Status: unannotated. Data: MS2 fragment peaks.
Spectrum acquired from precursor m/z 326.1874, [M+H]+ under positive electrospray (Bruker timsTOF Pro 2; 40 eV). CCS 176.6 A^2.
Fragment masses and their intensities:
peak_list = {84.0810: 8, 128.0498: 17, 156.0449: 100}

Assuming [M+H]+, subtracting the adduct gives 326.1874 - 1.0073 = 325.1801 Da for the neutral.
Of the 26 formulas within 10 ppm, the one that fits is C19H23N3O2 (+3.4 ppm, RDBE 10).
Assign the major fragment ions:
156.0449 C10H6NO+, loss of C9H18N2O
128.0498 C9H6N+, loss of C10H18N2O2
84.0810 C5H10N+, loss of C14H14N2O2; tetrahydropyridinium (piperidine type)
Observed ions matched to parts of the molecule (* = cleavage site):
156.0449 *C(=O)c1cccc2cccnc12
128.0498 *c1cccc2cccnc12
84.0810 *C1CCN(*)CC1
Our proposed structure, CC(C)C(=O)N1CCC(NC(=O)c2cccc3cccnc23)CC1, matches the formula C19H23N3O2.
